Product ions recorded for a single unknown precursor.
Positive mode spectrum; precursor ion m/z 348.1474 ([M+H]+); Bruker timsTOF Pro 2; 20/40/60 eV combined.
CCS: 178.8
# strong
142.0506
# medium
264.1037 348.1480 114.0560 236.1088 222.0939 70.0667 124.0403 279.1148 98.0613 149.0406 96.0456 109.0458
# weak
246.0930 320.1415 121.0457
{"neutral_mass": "347.1394", "precursor_ion": "C16H19FN5O3+", "fragments": "264.1037 C14H15FNO3+; 236.1088 C13H15FNO2+; 222.0939 C12H13FNO2+; 149.0406 C9H6FO+; 142.0506 C6H8NO3+; 114.0560 C5H8NO2+; 98.0613 C5H8NO+; 70.0667 C4H8N+", "diagnostic_ions": "109.0458 = fluorobenzyl; 70.0667 = pyrrolinium (proline/pyrrolidine immonium)", "formula": "C16H18FN5O3", "rdbe": "10", "groups": "carboxylic acid, amide, benzene ring, pyrrolidine, aryl fluoride", "smiles": "Cc1nnnn1C(Cc1ccc(F)cc1)C(=O)N1CCC(C(=O)O)C1", "name": "1-[3-(4-fluorophenyl)-2-(5-methyl-1H-1,2,3,4-tetrazol-1-yl)propanoyl]pyrrolidine-3-carboxylic acid"}
